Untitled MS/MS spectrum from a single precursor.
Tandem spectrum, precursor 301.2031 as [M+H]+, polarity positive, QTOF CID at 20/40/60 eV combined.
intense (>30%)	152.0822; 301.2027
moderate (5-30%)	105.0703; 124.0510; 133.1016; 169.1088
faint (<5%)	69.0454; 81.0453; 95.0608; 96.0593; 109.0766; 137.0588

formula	C17H24N4O
smiles	C(C)(C)(NC(=O)Nc1cn(C)nc1CC)c1ccccc1C
